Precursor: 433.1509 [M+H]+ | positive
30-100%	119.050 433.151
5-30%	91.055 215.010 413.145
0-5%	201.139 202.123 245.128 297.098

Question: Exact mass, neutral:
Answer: 432.1432
Question: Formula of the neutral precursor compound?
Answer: C21H22F2N4O2S
Question: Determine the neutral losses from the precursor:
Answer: FH (hydrogen fluoride) to 413.145
Question: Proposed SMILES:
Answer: C1CN(C(=O)c2ccc(C)cc2)CCC1NC(=O)c1cc2c(C(F)F)nn(C)c2s1
Question: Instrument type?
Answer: Bruker timsTOF Pro 2
Question: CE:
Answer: 20/40/60 eV combined
Question: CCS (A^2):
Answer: 211.1
